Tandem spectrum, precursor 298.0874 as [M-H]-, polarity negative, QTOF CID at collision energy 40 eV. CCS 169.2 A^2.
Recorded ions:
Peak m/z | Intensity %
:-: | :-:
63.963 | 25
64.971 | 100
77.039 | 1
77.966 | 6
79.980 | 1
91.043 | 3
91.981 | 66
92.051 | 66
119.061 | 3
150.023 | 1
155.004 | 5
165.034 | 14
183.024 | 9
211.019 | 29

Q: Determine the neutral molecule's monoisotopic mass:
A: 299.0940
Q: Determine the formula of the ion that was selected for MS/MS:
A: C12H16N3O4S-
Q: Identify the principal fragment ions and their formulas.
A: 211.019 C8H7N2O3S-; 183.024 C7H7N2O2S-; 165.034 C4H9N2O3S-; 92.051 C6H6N-; 91.981 CH2NO2S-; 77.966 NO2S-; 64.971 HO2S-; 63.963 O2S-
Q: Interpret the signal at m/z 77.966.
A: NO2S-
Q: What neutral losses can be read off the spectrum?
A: C4H9NO (morpholine) to 211.019
Q: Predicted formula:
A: C12H17N3O4S
Q: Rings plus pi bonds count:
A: 6
Q: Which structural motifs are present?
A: amide, sulfonamide, benzene ring, morpholine
Q: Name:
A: 2-[(morpholine-4-sulfonyl)amino]-N-phenylacetamide
Q: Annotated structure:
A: O=C(CNS(=O)(=O)N1CCOCC1)Nc1ccccc1
